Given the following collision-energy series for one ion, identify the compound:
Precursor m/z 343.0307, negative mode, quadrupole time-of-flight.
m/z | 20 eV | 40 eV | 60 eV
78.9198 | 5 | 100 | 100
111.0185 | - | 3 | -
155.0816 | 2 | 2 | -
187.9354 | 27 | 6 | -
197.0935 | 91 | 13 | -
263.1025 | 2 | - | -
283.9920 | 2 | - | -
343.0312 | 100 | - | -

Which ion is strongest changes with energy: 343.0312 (C13H16BrN2O4-) at the low end, 78.9198 (Br-) at the high end.
1. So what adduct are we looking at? [M-H]-
2. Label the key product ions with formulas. 197.0935 C9H13N2O3-, 187.9354 C5H3BrNO2-, 78.9198 Br-
3. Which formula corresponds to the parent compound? C13H17BrN2O4
4. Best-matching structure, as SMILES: NC(=O)CC(NC(=O)c1ccc(Br)o1)C1CCOCC1
